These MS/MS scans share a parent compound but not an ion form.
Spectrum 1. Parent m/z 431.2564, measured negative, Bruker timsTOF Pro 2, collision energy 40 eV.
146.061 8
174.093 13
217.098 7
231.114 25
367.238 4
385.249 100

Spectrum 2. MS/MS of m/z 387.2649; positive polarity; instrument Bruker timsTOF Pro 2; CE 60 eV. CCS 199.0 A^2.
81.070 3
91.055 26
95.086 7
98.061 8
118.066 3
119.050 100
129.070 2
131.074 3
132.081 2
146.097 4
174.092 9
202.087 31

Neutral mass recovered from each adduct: 386.2582 from 431.2564 as [M+HCOO]-; 386.2576 from 387.2649 as [M+H]+.
Chemical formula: C23H34N2O3. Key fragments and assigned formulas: from the [M+H]+ precursor, 202.087 C12H12NO2+, 174.092 C11H12NO+, 119.050 C8H7O+, 98.061 C5H8NO+, 91.055 C7H7+. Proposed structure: C1CC(O)(CNC(=O)c2cccc(CN3CCCC3=O)c2)CCC1C(C)(C)C.
